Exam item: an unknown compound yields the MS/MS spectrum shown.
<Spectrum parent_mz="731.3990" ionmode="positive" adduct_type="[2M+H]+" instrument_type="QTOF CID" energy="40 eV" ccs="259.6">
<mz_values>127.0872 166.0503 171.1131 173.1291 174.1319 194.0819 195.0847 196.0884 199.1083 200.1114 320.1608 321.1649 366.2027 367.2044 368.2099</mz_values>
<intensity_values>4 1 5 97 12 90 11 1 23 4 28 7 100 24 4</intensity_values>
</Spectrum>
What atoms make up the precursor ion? C36H55N6O10+. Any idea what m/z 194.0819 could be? C10H12NO3+. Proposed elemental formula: C18H27N3O5. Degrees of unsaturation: 7. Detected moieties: ester, amide, carbamate. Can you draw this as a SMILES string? CCOC(=O)c1c(C)[nH]c(C(=O)N2CCCN(C(=O)OCC)CC2)c1C.
